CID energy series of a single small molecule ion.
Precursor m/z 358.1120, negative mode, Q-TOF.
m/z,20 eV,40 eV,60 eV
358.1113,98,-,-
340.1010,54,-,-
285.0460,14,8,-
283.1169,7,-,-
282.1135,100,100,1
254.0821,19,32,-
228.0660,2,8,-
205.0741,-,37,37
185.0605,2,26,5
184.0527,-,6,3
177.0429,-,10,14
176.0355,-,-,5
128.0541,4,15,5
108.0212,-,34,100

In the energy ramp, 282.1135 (C17H16NO3-) starts as the base peak and 108.0212 (C6H4O2-) ends as it.
{"adduct": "[M-H]-", "formula": "C19H21NO4S", "smiles": "CC1(C)CN(C(=O)c2cc(Oc3ccccc3)ccc2O)CCS1=O"}
